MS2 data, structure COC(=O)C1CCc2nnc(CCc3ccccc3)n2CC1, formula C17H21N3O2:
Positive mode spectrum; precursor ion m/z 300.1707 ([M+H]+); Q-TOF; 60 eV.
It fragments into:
[82.053 -> 89 | 91.055 -> 395 | 97.064 -> 114 | 107.061 -> 133 | 121.064 -> 212 | 122.072 -> 1000 | 134.072 -> 439 | 136.087 -> 96 | 148.088 -> 701 | 149.095 -> 378 | 150.103 -> 273]
CCS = 169.3
